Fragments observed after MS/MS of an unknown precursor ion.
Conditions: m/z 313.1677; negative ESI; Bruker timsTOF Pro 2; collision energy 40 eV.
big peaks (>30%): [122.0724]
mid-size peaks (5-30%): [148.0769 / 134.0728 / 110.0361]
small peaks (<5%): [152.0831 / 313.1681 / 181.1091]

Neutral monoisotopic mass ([M-H]-): 313.1677 + 1.0073 = 314.1750 Da
Of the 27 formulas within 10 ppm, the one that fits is C17H22N4O2 (+2.2 ppm, RDBE 9).
Diagnostic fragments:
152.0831 C7H10N3O-, loss of C10H11NO
148.0769 C9H10NO-, loss of C8H11N3O
134.0728 C7H8N3-, loss of C10H13NO2
122.0724 C6H8N3-, loss of C11H13NO2
110.0361 C4H4N3O-, loss of C13H17NO
Portions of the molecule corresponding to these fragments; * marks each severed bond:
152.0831 *C1CCOC1c1nnc(C)[nH]1
148.0769 *NC(=O)c1ccc(C)cc1C
110.0361 *OC(*)c1nnc(C)[nH]1
The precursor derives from 2,4-dimethyl-N-{[(2S,3S)-2-(5-methyl-4H-1,2,4-triazol-3-yl)oxolan-3-yl]methyl}benzamide (C17H22N4O2), SMILES Cc1ccc(C(=O)NCC2CCOC2c2nnc(C)[nH]2)c(C)c1.
